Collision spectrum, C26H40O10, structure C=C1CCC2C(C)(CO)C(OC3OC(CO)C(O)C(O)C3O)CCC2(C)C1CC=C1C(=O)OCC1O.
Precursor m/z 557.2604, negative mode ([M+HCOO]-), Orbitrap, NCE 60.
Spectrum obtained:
mz | I(rel)
44.9978 | 761
59.0135 | 792
71.0135 | 1000
73.0291 | 475
85.0292 | 777
101.0241 | 719
113.0241 | 362
331.1897 | 981
